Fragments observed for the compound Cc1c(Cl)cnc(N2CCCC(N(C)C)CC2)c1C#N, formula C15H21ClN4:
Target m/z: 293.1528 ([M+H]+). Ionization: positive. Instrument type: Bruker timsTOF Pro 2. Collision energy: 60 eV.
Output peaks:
MEDIUM (5-30%) at m/z 90.0344, 115.0297, 117.0454, 123.9954, 131.0609, 158.0717, 159.0798, 167.0378, 168.0333.
TALL (above 30% of base peak) at m/z 118.0532, 126.0113, 151.0064, 153.0221, 180.0331, 194.0487.
